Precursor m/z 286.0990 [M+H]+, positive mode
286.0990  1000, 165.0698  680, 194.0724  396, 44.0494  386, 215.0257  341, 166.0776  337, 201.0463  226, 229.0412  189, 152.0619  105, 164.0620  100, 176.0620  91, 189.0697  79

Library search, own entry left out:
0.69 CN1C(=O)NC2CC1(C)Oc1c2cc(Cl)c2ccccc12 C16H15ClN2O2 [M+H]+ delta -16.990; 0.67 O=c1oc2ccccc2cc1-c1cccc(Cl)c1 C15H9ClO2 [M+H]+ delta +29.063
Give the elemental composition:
C17H16ClNO
Assign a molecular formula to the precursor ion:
C17H17ClNO+
For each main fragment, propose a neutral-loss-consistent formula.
215.0257 C13H8ClO+; 194.0724 C11H13ClN+; 166.0776 C13H10+; 165.0698 C13H9+; 44.0494 C2H6N+
What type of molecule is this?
Benzoxepines / Dibenzoxepines
Structure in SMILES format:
CN1CC2c3ccccc3Oc3ccc(Cl)cc3C2C1
What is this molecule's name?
Asenapine
Which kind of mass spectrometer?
Orbitrap ID-X, MSn scans merged into one pseudo-MS2
Energy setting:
merged NCE 20/40/45/60
